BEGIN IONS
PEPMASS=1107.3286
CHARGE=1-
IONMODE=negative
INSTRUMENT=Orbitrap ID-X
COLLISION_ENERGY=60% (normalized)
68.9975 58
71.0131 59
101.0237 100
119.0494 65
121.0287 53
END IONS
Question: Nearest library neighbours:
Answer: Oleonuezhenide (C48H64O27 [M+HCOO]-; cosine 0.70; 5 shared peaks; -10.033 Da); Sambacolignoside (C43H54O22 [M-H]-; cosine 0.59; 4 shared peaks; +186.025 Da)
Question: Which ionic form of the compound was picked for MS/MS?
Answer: [M+Cl]-
Question: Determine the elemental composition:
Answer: C48H64O27
Question: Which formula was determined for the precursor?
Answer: C48H64ClO27-
Question: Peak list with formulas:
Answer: 101.0237 C4H5O3-, 71.0131 C3H3O2-, 68.9975 C3HO2-
Question: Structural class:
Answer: Lipids and lipid-like molecules / Saccharolipids
Question: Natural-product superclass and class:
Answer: Terpenoids; Monoterpenoids; Secoiridoid monoterpenoids
Question: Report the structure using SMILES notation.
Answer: CC=C1C(OC2OC(CO)C(O)C(O)C2O)OC=C(C(=O)OC)C1CC(=O)OCC1OC(OCCc2ccc(OC(=O)CC3C(C(=O)OC)=COC(OC4OC(CO)C(O)C(O)C4O)C3=CC)cc2)C(O)C(O)C1O
Question: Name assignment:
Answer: GI-3
Question: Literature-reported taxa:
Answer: Ligustrum lucidum, Fraxinus excelsior, Fraxinus angustifolia
